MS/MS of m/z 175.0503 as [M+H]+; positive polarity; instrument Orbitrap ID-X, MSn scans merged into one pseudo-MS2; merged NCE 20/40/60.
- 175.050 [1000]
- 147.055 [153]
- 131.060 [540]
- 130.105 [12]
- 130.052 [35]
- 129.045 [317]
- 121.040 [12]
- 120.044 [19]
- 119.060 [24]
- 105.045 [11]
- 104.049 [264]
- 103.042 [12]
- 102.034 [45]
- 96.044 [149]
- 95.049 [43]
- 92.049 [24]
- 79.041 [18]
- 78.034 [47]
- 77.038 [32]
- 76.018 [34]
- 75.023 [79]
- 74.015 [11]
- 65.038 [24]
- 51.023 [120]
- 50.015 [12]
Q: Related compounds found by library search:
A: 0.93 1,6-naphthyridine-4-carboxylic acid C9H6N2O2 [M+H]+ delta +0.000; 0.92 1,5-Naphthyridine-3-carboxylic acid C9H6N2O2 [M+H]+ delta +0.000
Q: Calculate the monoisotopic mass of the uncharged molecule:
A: 174.0429
Q: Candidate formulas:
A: C9H6N2O2 (+0.6 ppm), C6H10ClF3 (+4.1 ppm), C4H9F3N2S (-4.8 ppm)
Q: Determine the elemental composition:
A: C9H6N2O2
Q: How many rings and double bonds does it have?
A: 8
Q: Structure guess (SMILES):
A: c1cc2cc(C(=O)O)cnc2cn1
Q: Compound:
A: 1,7-NAPHTHYRIDINE-3-CARBOXYLIC ACID
